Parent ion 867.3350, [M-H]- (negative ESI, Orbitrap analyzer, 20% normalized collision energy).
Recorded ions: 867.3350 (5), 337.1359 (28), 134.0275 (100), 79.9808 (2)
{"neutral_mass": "868.3453", "formula": "C40H52F4N6O9S", "fragments": "134.0275 C4H8NO2S-", "smiles": "CCC1C2CN(C(=O)C(C(C)(C)C)NC(=O)OC3CC3CCCCC(F)(F)c3nc4ccc(OC)cc4nc3O2)C1C(=O)NC1(C(=O)NS(=O)(=O)C2(C)CC2)CC1C(F)F", "name": "Voxilaprevir"}
